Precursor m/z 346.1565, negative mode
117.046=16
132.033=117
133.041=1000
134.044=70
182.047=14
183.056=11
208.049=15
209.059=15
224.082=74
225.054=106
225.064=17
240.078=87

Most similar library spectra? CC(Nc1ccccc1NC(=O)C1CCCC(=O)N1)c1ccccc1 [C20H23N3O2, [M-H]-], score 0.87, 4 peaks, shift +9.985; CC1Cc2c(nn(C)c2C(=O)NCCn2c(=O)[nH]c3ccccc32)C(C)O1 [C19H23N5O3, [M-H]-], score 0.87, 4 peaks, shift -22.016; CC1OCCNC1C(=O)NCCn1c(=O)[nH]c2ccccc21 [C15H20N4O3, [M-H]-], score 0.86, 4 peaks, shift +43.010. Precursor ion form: [M-H]-. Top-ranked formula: C21H21N3O2. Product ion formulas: 225.054 C12H7N3O2-, 133.041 C7H5N2O-, 132.033 C7H4N2O-. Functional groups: amide, aniline nitrogen, benzene ring, pyridine. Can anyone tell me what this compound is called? 1-methyl-N-(2-{[(2-methylphenyl)methyl]amino}phenyl)-6-oxo-1,6-dihydropyridine-3-carboxamide. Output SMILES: Cc1ccccc1CNc1ccccc1NC(=O)c1ccc(=O)n(C)c1. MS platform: Bruker timsTOF Pro 2. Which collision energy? 60 eV. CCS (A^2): 189.4.
